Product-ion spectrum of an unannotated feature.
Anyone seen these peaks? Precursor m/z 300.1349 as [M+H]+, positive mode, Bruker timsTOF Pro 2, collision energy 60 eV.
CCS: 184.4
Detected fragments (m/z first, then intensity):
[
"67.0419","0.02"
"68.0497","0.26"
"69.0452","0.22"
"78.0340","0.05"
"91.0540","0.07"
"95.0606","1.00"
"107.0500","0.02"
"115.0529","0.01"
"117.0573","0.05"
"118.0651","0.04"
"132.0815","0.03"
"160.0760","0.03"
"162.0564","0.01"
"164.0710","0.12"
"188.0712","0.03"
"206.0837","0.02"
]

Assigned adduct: [M+H]+. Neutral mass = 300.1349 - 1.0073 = 299.1276 Da.
We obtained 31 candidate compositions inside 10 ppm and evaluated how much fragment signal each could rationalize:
C13H18FN3O4 -1.7 ppm, 98%
C16H17N3O3 +2.1 ppm, 99%
C11H18ClN7O +5.0 ppm, 99%
C10H18N7O2P +5.6 ppm, 99%
C9H14FN9O2 +7.3 ppm, 99%
Candidate C16H17N3O3 preferred (+2.1 ppm, RDBE 10); candidates such as C11H18ClN7O achieve the same coverage only with more heteroatom kinds.
Main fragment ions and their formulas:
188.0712 C11H10NO2+, loss of C5H8N2O
164.0710 C9H10NO2+, loss of C7H8N2O
118.0651 C8H8N+, loss of C8H10N2O3
117.0573 C8H7N+, loss of C8H11N2O3
95.0606 C5H7N2+, loss of C11H11NO3
91.0540 C7H7+, loss of C9H11N3O3; benzyl/tropylium
78.0340 C5H4N+, loss of C11H14N2O3
69.0452 C3H5N2+, loss of C13H13NO3
68.0497 C4H6N+, loss of C12H12N2O3
Substructure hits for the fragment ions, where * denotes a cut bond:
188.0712 *C(=O)c1ccc2c(c1)CCC(=O)N2C
95.0606 *CCc1cn[nH]c1
69.0452 *c1cn[nH]c1
Pretty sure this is CN1C(=O)CCc2cc(C(=O)OCCc3cn[nH]c3)ccc21 - formula checks out as C16H17N3O3.
